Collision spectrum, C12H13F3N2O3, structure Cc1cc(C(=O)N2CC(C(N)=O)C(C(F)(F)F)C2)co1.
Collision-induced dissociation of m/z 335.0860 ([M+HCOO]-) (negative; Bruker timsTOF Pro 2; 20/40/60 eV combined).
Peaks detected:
(90.035, 3) C6H4N-, (92.014, 5) C5H2NO-, (106.030, 4), (112.021, 7), (121.043, 3), (123.029, 3), (124.041, 40) C6H6NO2-, (132.045, 3) C8H6NO-, (186.050, 3) C9H8F2O2-, (186.056, 10) C11H8NO2-, (201.069, 4), (229.062, 100) C12H9N2O3-, (249.067, 28) C12H10FN2O3-, (269.071, 8), (269.077, 61)
CCS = 168.3
